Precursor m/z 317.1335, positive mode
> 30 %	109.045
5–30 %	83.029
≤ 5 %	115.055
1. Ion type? [M+H]+
2. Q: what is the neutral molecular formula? C14H21FN2O3S
3. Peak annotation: 109.045 C7H6F+
4. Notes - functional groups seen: amide, sulfonamide, benzene ring, aryl fluoride
5. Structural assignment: CC(Cc1ccccc1F)NC(=O)C(C)(C)NS(C)(=O)=O
6. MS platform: Bruker timsTOF Pro 2
7. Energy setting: 60 eV
8. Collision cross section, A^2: 166.2
